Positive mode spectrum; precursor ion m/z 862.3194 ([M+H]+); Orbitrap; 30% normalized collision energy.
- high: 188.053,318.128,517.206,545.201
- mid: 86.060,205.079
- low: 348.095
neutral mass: 861.3132
formula: C43H46F3N7O7S
fragments: 545.201 C27H28F3N4O5+, 517.206 C26H28F3N4O4+, 348.095 C17H13F3N3O2+
smiles: Cc1ncsc1-c1ccc(CNC(=O)C2CC(O)CN2C(=O)C(NC(=O)COCCOc2ccc(-c3cc(Nc4ccc(OC(F)(F)F)cc4)ncn3)cc2)C(C)(C)C)cc1
